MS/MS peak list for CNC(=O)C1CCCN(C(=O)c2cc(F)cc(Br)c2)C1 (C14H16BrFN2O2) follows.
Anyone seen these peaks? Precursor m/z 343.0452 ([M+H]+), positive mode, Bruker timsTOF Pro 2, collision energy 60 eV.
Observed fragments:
m/e,Relative intensity
172.9403,1000
200.9373,732
94.0217,83
